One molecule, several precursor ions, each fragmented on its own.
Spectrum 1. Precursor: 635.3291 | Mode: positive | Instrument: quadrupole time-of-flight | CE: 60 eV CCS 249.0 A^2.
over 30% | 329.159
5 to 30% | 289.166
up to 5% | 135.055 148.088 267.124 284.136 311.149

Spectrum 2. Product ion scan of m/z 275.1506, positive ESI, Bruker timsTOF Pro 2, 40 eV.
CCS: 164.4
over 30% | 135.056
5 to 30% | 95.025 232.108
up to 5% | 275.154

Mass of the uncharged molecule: 306.1699 from 635.3291 as [2M+Na]+; 306.1695 from 275.1506 as [M+H-CH3OH]+.
Formula	C15H22N4O3
Fragments	from the [2M+Na]+ precursor, 329.159 C15H22N4NaO3+, 289.166 C15H21N4O2+, 148.088 C8H10N3+
Smiles	CNC(=O)C1(COC)CCCN1C(=O)c1cnn(C2CC2)c1
